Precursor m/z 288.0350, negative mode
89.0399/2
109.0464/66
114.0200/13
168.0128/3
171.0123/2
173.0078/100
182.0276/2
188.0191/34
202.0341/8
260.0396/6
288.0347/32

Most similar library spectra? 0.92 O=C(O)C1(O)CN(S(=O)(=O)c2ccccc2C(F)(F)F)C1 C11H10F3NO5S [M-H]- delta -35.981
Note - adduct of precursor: [M-H]-
Formulas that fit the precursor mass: C6H11Cl2F2N7 (+0.6 ppm), C11H12FNO5S (+0.9 ppm), C9H9ClF5N3 (+6.1 ppm), C9H12ClN5O2S (+7.8 ppm), C17H5F2N3 (-10.0 ppm); 48 CHNOPSFCl formulas within 10 ppm
So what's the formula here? C11H12FNO5S
Peak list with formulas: 260.0396 C10H11FNO4S-, 202.0341 C8H9FNO2S-, 188.0191 C7H7FNO2S-, 173.0078 C7H6FO2S-, 168.0128 C7H6NO2S-, 114.0200 C4H4NO3-, 109.0464 C7H6F-
Rings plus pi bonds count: 6
Identify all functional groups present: carboxylic acid; alcohol; sulfonamide; benzene ring; aryl fluoride
Compound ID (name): 1-(2-fluoro-6-methylbenzenesulfonyl)-3-hydroxyazetidine-3-carboxylic acid
Compound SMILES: Cc1cccc(F)c1S(=O)(=O)N1CC(O)(C(=O)O)C1
Which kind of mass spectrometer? Bruker timsTOF Pro 2
Which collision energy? 20 eV
Collision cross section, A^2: 156.4
